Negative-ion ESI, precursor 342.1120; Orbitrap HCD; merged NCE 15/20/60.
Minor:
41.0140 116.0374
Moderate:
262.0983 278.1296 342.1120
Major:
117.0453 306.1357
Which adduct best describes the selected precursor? [M+Cl]-. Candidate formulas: C9H21N7O3S (-0.2 ppm), C17H25NS2 (-0.8 ppm), C17H17N5O (-2.3 ppm), C9H19ClFN9 (-3.3 ppm), C14H26FNOS2 (-4.5 ppm); 12 CHNOPSFCl formulas within 5 ppm. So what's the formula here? C17H17N5O. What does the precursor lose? ClH (hydrogen chloride) to 306.1357. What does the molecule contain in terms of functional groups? amide, benzene ring. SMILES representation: CC(C)c1ccc(NC(=O)c2cccc(-n3cnnn3)c2)cc1.
